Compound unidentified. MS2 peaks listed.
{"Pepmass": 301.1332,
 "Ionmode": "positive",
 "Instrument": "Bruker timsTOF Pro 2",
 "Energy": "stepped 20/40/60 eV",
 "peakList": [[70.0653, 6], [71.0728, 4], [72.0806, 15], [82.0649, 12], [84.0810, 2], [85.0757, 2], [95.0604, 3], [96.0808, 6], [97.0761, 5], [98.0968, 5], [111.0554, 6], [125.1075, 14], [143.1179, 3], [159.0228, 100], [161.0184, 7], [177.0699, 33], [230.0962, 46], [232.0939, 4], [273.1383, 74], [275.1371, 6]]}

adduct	[M+H]+
fragments	273.1383 C11H21N4O2S+; 230.0962 C9H16N3O2S+; 177.0699 C6H13N2O2S+; 159.0228 C5H7N2O2S+; 72.0806 C4H10N+
neutral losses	CO (carbon monoxide) to 273.1383
formula	C12H20N4O3S
smiles	CCC1C(=O)NCCCN1S(=O)(=O)c1c(C)n[nH]c1C
